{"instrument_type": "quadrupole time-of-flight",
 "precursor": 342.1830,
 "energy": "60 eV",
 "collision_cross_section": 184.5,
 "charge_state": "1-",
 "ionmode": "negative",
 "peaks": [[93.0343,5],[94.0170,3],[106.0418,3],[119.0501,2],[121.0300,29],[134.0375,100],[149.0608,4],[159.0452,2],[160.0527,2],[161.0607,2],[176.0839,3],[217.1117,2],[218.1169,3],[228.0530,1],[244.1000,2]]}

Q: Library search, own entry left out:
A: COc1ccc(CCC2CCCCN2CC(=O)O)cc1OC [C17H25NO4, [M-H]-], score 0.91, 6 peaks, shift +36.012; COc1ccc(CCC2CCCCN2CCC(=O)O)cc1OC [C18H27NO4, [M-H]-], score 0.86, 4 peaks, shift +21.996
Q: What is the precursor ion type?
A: [M-H]-
Q: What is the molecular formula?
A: C19H25N3O3
Q: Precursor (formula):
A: C19H24N3O3-
Q: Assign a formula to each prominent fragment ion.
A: 134.0375 C6H4N3O-; 121.0300 C7H5O2-; 93.0343 C6H5O-
Q: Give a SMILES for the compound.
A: COc1ccc(CCC2CCCCN2C(=O)c2cc[nH]n2)cc1OC
